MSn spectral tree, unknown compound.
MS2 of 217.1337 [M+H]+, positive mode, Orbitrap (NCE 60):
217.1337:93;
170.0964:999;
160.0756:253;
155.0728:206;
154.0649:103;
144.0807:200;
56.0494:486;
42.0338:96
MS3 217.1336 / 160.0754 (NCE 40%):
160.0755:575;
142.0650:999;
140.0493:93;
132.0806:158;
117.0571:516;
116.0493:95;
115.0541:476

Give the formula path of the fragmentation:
C13H17N2O+, minus C3H7N gives C10H10NO+
Q: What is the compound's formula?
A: C13H16N2O
Q: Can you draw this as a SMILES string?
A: Cc1ccc2c(c1)C1(CCNCC1)C(=O)N2
